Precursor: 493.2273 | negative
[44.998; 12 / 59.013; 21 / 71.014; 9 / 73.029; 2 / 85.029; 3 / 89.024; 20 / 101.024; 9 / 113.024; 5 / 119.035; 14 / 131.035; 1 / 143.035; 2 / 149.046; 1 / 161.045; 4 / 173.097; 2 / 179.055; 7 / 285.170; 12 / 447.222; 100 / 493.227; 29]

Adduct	[M+HCOO]-
Formula	C21H36O10
Fragments	447.222 C21H35O10-, 285.170 C15H25O5-, 119.035 C4H7O4-, 101.024 C4H5O3-, 89.024 C3H5O3-, 71.014 C3H3O2-, 59.013 C2H3O2-, 44.998 CHO2-
Diagnostic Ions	113.024 = hexuronic-acid or hexose ring fragment, 59.013 = acetate or sugar cross-ring ion
Class	Prenol lipids / Terpene glycosides
Np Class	Terpenoids; Sesquiterpenoids; Guaiane sesquiterpenoids
Groups	ketone; alcohol; glycoside
Smiles	CC(C)(OC1OC(CO)C(O)C(O)C1O)C1CCC(O)(CO)C2CC(=O)C(C)(O)C2C1
Name	Atractyloside A
Reported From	Atractylodes lancea, Atractylodes japonica and 1 more
Instrument	Orbitrap ID-X
Collision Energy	NCE 20/30/60 merged
